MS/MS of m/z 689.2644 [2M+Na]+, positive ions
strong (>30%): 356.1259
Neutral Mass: 333.1365
Formula: C21H19NO3
Fragments: 356.1259 C21H19NNaO3+
Instrument: Bruker timsTOF Pro 2
Collision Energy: 40 eV
Ccs: 267.2
